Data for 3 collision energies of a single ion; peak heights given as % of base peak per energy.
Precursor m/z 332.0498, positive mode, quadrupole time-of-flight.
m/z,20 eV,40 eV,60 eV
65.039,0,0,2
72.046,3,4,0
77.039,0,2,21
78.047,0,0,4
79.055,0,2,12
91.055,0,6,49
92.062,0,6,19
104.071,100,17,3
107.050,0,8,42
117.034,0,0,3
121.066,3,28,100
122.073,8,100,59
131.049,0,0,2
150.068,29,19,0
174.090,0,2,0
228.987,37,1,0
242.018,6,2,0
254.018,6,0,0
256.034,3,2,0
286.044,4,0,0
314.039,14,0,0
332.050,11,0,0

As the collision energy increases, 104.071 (C4H10NO2+) gives way to 121.066 (C8H9O+) as the dominant ion.
Adduct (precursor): [M+H]+. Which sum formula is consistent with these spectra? C13H18BrNO4. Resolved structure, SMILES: c1(C(CO)N(C)C(=O)COC)cc(OC)ccc1Br.
